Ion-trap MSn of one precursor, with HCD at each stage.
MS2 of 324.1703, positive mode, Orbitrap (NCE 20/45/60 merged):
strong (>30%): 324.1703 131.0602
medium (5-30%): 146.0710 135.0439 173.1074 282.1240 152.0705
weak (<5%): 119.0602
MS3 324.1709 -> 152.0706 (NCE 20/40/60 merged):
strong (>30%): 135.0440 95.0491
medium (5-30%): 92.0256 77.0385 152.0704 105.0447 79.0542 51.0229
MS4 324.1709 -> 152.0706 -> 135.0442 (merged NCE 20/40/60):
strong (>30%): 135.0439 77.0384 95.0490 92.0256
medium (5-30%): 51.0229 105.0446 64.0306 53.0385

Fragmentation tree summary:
C19H22N3O2+ -(C11H12N2)-> C8H10NO2+ -(H3N)-> C8H7O2+
1. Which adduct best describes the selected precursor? [M+H]+
2. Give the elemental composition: C19H21N3O2
3. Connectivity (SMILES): c1(CNC(=O)c2ccccc2OC)ccc2c(c1)ncn2C(C)C
4. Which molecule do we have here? 2-METHOXY-N-{[1-(PROPAN-2-YL)-1H-1,3-BENZODIAZOL-5-YL]METHYL}BENZAMIDE
